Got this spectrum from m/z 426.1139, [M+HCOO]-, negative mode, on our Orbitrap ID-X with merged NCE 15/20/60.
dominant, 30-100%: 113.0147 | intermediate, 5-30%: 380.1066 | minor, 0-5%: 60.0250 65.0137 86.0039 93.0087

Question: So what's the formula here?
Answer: C17H20FN3O4S
Question: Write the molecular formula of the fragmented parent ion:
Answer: C18H21FN3O6S-
Question: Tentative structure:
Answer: COc1cccc(S(=O)(=O)NC2CCC(Oc3ncc(F)cn3)CC2)c1
